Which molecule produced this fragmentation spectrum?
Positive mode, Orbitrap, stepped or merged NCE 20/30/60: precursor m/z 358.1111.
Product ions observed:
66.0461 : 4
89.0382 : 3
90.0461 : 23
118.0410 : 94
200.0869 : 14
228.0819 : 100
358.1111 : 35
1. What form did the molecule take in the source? [M+H]+
2. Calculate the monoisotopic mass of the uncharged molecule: 357.1044
3. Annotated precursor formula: C19H18ClFN3O+
4. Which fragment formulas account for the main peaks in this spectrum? 228.0819 C14H11FNO+; 200.0869 C13H11FN+
5. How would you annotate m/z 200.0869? C13H11FN+
6. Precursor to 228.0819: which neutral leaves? C5H7ClN2
7. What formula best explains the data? C19H17ClFN3O
8. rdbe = 12
9. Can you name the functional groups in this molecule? amide; benzene ring; pyrazole; aryl fluoride; aryl chloride
10. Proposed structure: Cc1nn(Cc2ccc(C(=O)Nc3ccccc3F)cc2)c(C)c1Cl
